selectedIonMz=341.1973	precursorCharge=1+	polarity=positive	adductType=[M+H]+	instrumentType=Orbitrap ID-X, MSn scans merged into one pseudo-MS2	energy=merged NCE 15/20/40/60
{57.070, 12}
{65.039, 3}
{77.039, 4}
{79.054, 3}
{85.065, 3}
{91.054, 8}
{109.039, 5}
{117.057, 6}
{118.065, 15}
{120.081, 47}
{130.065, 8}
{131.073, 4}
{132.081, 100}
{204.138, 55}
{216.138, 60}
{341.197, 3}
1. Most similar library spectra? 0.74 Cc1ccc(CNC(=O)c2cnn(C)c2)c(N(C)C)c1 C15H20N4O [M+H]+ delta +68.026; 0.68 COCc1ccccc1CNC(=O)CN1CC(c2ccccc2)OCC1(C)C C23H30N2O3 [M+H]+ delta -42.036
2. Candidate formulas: C19H24N4O2 (+0.3 ppm), C15H29FO7 (+0.9 ppm), C12H24N10S (-1.7 ppm); 19 CHNOPSFCl formulas within 5 ppm
3. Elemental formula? C19H24N4O2
4. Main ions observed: 216.138 C14H18NO+, 204.138 C13H18NO+, 132.081 C9H10N+
5. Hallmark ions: 91.054 = benzyl/tropylium; 77.039 = phenyl; 57.070 = butyl cation
6. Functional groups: amide; benzene ring; pyrazole
7. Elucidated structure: CC(C)CC(=O)N1CCc2cc(CNC(=O)c3ccnn3C)ccc21
8. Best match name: 1-METHYL-N-{[1-(3-METHYLBUTANOYL)-2,3-DIHYDRO-1H-INDOL-5-YL]METHYL}-1H-PYRAZOLE-5-CARBOXAMIDE
